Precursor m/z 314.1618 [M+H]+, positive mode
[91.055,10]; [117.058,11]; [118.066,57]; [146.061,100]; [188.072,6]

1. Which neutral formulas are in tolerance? C16H19N5O2 (+2.1 ppm), C14H24N3O3P (-3.2 ppm), C11H25FN3O4P (-6.9 ppm); 28 CHNOPSFCl formulas within 10 ppm
2. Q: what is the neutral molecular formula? C16H19N5O2
3. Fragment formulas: 146.061 C9H8NO+; 118.066 C8H8N+; 117.058 C8H7N+
4. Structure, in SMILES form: CC(=O)N1CCc2cc(C(=O)NCCCn3cncn3)ccc21
5. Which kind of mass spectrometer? Bruker timsTOF Pro 2
6. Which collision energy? 60 eV
7. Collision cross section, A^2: 182.3
